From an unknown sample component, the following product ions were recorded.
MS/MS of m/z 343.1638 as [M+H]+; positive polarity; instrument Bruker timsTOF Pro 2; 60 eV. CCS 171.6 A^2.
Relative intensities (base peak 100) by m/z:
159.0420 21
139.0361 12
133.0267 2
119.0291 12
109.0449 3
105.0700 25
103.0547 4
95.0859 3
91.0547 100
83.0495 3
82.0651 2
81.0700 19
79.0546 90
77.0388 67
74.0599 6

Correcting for [M+H]+, the parent compound comes out at 343.1638 - 1.0073 = 342.1565 Da.
Even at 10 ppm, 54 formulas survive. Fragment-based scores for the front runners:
C12H19FN8O3 +0.3 ppm, 100%
C17H21F3N2O2 +3.0 ppm, 100%
C15H18N8O2 +3.7 ppm, 96%
C15H26N4OS2 +5.0 ppm, 94%
C19H28ClFS -5.6 ppm, 96%
On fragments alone C17H21F3N2O2 and C12H19FN8O3 are a draw. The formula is C17H21F3N2O2 (+3.0 ppm, RDBE 7).
Major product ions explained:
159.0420 C8H6F3+, loss of C9H16N2O2
119.0291 C8H4F+, loss of C9H18F2N2O2
105.0700 C8H9+, loss of C9H13F3N2O2
95.0859 C7H11+, loss of C10H11F3N2O2
91.0547 C7H7+, loss of C10H15F3N2O2; benzyl/tropylium
81.0700 C6H9+, loss of C11H13F3N2O2
79.0546 C6H7+, loss of C11H15F3N2O2
77.0388 C6H5+, loss of C11H17F3N2O2; phenyl
74.0599 C3H8NO+, loss of C14H14F3NO
Fragment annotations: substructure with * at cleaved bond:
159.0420 *CCc1cc(F)c(F)c(F)c1
74.0599 *CCNC(*)=O
The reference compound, C1CC(NC(=O)NCCc2cc(F)c(F)c(F)c2)CC(C2CC2)O1, has the formula C17H21F3N2O2.
